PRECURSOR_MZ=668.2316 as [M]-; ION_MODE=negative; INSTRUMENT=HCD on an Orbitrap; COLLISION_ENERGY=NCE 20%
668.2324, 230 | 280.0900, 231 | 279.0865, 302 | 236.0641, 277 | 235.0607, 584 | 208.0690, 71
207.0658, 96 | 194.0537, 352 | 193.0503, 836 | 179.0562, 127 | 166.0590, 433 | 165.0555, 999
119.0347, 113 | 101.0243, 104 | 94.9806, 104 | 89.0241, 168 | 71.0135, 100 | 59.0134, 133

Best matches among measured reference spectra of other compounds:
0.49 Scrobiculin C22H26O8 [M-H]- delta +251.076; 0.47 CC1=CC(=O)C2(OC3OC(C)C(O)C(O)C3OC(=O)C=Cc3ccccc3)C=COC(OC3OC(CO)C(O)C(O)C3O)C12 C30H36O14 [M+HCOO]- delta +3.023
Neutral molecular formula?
C31H40O16
What's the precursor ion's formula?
C31H40O16-
Fragment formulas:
279.0865 C14H15O6-, 235.0607 C12H11O5-, 193.0503 C10H9O4-, 165.0555 C9H9O3-, 89.0241 C3H5O3-
Which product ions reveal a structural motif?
59.0134 = acetate or sugar cross-ring ion
Top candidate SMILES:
COc1ccc(C=CC(=O)OC2C(C)OC(OC3C=C(CO)C4C(OC5OC(CO)C(O)C(O)C5O)OC=CC34)C(O)C2O)cc1O
What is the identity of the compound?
Scropheanoside I
